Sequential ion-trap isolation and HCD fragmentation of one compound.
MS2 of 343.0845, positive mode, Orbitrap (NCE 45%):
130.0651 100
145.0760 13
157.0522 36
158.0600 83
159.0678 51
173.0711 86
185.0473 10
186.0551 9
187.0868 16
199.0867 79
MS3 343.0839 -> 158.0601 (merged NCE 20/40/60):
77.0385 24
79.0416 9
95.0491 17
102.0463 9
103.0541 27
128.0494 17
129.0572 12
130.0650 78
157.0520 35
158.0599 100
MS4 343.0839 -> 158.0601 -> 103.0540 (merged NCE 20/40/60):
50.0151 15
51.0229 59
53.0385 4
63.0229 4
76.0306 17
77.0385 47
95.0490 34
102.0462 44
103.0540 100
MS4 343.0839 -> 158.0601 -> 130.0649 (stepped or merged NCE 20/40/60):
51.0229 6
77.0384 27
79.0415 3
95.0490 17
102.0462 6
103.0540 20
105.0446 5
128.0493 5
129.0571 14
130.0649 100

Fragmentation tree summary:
C18H16ClN2O3+ -(C8H8ClNO2)-> C10H8NO+ -(C2HNO)-> C8H7+
C18H16ClN2O3+ -(C8H8ClNO2)-> C10H8NO+ -(CO)-> C9H8N+
{"adduct": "[M+H]+", "formula": "C18H15ClN2O3", "smiles": "c1(-c2ncccc2CNC(=O)COc2ccc(Cl)cc2)ccco1"}
